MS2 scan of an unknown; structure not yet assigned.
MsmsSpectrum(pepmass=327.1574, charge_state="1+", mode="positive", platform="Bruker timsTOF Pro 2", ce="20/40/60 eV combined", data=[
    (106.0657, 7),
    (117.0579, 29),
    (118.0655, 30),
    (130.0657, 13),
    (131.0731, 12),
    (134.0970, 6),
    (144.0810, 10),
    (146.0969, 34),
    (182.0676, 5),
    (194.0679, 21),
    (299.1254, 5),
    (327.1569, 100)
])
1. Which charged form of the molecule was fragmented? [M+H]+
2. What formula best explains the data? C16H18N6O2
3. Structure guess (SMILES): Cn1c(=O)[nH]c(=O)c2nc(NCC3(c4ccccn4)CCC3)[nH]c21
